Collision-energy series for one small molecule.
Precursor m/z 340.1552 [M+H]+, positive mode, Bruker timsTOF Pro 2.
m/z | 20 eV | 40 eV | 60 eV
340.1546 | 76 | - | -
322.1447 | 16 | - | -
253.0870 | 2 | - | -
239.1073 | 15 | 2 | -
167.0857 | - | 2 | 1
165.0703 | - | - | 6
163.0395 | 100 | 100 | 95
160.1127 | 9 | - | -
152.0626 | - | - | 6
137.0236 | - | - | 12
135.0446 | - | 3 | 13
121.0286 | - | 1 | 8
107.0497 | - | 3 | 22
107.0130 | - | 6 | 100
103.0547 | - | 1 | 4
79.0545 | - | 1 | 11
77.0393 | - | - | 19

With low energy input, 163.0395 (C9H7O3+) is the prominent product ion; with high energy input, 107.0130 (C6H3O2+) is.
What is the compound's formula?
C20H21NO4
Top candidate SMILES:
CC1CN(C(=O)c2cccc3c2OCCO3)CC(c2ccccc2)O1
